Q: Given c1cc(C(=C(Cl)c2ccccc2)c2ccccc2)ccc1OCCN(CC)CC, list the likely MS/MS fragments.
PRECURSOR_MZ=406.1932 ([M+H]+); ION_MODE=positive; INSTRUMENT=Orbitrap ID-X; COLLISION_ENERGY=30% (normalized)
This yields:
MINOR (up to 5%): 86.0959 [C5H12N+],297.1273 [C22H17O+]
MODERATE (5 to 30%): 58.0647 [C3H8N+],72.0803 [C4H10N+],406.1934 [C26H29ClNO+]
MAJOR (over 30%): 100.1116 [C6H14N+]
